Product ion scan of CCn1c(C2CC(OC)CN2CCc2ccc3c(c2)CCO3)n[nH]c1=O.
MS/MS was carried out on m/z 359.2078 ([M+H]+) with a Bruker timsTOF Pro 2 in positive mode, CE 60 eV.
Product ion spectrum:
(147.0809, 1000); (132.0574, 109); (129.0700, 66); (128.0624, 112); (127.0546, 51); (119.0860, 202); (117.0704, 77); (107.0496, 137); (103.0548, 28); (91.0548, 289); (77.0392, 27)
